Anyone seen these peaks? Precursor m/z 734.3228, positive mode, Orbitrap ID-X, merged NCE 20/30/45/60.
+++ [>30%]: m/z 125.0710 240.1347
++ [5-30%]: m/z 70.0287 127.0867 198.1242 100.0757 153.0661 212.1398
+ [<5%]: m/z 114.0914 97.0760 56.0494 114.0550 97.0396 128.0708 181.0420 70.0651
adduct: [M+H]+
formula: C40H49Cl2N5O4
smiles: CCOc1cc(C(C)(C)C)ccc1C1=NC(C)(c2ccc(Cl)cc2)C(C)(c2ccc(Cl)cc2)N1C(=O)N1CCN(CC(=O)N2CCOCC2)CC1
